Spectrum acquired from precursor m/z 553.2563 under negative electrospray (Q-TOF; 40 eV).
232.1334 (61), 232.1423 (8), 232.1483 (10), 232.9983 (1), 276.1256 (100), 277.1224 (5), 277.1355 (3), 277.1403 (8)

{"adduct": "[2M-H]-", "formula": "C15H19NO4", "fragments": "276.1256 C15H18NO4-, 232.1334 C14H18NO2-", "rdbe": "7", "smiles": "N(C(=O)CCC1CCOCC1)c1ccc(C(=O)O)cc1"}
